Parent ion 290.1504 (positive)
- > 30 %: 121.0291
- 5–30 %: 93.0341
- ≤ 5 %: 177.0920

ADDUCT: [M+H]+
FORMULA: C15H19N3O3
SMILES: CCc1nonc1NC(=O)c1ccc(OCC(C)C)cc1
INSTRUMENT: Bruker timsTOF Pro 2
COLLISION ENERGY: 40 eV
CCS: 172.9
